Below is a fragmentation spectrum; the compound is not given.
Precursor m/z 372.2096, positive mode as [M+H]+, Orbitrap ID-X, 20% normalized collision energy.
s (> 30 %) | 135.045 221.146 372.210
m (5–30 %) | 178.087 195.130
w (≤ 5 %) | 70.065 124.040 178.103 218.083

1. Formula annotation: C21H26FN3O2
2. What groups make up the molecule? amide; methoxy; tertiary amine; aniline nitrogen; benzene ring; piperazine; aryl fluoride
3. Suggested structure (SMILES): COc1ccccc1C(=O)NC(C)c1cc(F)ccc1N1CCN(C)CC1
4. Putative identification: N-{1-[5-fluoro-2-(4-methylpiperazin-1-yl)phenyl]ethyl}-2-methoxybenzamide
